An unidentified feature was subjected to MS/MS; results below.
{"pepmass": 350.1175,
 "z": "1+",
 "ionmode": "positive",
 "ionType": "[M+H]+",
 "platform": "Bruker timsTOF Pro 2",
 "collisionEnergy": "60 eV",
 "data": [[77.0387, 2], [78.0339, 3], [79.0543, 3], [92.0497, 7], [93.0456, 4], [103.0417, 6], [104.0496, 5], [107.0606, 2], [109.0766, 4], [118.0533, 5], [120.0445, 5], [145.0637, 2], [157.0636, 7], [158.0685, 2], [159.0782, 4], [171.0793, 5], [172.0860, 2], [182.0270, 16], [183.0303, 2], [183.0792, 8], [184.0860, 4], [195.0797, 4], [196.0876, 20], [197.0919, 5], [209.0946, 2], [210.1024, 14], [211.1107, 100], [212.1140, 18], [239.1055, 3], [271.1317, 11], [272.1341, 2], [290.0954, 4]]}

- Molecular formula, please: C16H19N3O4S
- Canonical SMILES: COC(=O)C1CCc2nnc(-c3ccc(S(C)(=O)=O)cc3)n2CC1
